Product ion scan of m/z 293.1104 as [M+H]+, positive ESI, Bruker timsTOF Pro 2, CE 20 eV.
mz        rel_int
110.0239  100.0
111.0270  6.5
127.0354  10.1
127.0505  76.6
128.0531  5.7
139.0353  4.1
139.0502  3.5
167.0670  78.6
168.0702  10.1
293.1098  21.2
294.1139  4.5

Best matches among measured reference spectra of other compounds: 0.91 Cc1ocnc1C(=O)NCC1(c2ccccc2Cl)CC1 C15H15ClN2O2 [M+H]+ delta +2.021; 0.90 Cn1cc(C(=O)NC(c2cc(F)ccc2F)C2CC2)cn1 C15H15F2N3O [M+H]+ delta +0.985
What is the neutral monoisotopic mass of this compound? 292.1023
Formulas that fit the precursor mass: C15H14F2N2O2 (+2.7 ppm), C14H19ClF2O2 (-3.6 ppm), C9H16N4O7 (+4.2 ppm), C9H16F4N2O4 (-5.1 ppm), C10H15ClF2N6 (+5.6 ppm); 37 CHNOPSFCl formulas within 10 ppm
Give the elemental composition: C15H14F2N2O2
Precursor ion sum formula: C15H15F2N2O2+
Proposed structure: Cc1ocnc1C(=O)NCC1(c2ccc(F)cc2F)CC1
